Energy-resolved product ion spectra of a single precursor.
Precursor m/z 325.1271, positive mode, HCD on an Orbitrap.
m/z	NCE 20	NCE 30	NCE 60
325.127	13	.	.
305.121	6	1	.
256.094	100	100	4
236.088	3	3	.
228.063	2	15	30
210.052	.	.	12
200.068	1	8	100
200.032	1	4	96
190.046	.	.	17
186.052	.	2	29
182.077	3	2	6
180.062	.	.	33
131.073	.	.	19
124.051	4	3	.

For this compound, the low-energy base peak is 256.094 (C13H13F3NO+) and the high-energy base peak is 200.068 (C10H9F3N+).
{"adduct": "[M+H]+", "formula": "C15H15F3N4O", "smiles": "FC(F)(F)c1ccc2c(c1)CCCN2C(=O)CCn1ccnn1"}
